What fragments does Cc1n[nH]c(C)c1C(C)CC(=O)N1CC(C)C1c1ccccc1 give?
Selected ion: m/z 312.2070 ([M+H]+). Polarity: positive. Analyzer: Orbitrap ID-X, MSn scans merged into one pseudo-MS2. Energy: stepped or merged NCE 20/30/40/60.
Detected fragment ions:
{41.0386, 18} [C3H5+] {42.0339, 31} [C2H4N+] {65.0385, 15} {67.0416, 15} [C4H5N+] {69.0334, 63} [C4H5O+] {91.0541, 39} [C7H7+] {97.0761, 25} [C5H9N2+] {115.0542, 7} [C9H7+] {116.0621, 6} [C9H8+] {123.0916, 100} [C7H11N2+]
{131.0854, 41} [C10H11+] {165.1023, 89} [C9H13N2O+]
